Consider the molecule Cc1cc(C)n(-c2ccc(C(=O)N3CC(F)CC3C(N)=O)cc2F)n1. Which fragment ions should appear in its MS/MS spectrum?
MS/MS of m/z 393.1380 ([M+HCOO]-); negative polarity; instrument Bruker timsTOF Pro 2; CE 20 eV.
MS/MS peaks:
strong (>30%): 327.126 [C17H16FN4O2-]
medium (5-30%): 347.130 [C17H17F2N4O2-] 232.089 [C12H11FN3O-] 284.120 [C16H15FN3O-]
weak (<5%): 328.133 188.050
CCS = 193.8
